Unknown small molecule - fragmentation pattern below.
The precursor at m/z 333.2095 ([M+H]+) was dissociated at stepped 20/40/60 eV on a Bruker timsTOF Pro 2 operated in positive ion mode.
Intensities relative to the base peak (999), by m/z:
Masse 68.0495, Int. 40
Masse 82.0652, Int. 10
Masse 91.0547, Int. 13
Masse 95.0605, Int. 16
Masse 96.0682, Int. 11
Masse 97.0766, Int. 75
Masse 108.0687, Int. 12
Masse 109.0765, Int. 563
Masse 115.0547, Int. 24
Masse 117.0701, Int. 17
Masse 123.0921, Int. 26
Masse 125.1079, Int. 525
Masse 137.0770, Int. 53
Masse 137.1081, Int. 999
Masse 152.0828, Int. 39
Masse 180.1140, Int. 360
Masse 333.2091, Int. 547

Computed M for [M+H]+: 333.2095 - 1.0073 = 332.2022
21 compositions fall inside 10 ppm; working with C18H25FN4O (+3.0 ppm; RDBE 8).
Product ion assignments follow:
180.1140 C9H14N3O+, loss of C9H12FN
137.0770 C9H10F+, loss of C9H16N4O
125.1079 C7H13N2+, loss of C11H13FN2O
109.0765 C6H9N2+, loss of C12H17FN2O
97.0766 C5H9N2+, loss of C13H17FN2O
The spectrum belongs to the C18H25FN4O compound CCn1nc(C)c(CNC(=O)NC(C)c2ccc(F)c(C)c2)c1C.
